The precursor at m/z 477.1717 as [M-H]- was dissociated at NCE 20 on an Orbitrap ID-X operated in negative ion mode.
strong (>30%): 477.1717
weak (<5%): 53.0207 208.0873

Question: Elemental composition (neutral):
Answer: C24H26N6O3S
Question: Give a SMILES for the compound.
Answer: CCn1cnc(S(=O)(=O)N2CCCC(C(=O)Nc3ccc(-c4nc5ccccc5[nH]4)cc3)C2)c1
Question: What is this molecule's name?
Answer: N-[4-(1H-1,3-BENZODIAZOL-2-YL)PHENYL]-1-[(1-ETHYL-1H-IMIDAZOL-4-YL)SULFONYL]PIPERIDINE-3-CARBOXAMIDE
